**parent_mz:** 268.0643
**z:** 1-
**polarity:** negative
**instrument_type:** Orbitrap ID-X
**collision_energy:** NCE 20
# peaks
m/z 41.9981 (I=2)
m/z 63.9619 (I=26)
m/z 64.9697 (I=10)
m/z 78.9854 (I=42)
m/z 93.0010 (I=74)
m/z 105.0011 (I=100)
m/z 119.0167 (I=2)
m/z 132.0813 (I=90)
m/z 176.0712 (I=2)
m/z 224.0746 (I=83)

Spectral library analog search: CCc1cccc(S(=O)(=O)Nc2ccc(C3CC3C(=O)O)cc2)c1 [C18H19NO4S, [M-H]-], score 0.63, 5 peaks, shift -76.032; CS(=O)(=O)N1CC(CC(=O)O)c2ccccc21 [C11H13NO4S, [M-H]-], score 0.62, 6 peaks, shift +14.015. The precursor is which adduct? [M-H]-. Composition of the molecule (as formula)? C12H15NO4S. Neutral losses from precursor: CO2 (carbon dioxide) to 224.0746. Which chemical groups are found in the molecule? carboxylic acid; sulfone; tertiary amine; benzene ring. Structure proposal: O=C(O)C(c1ccccc1)N1CCS(=O)(=O)CC1.
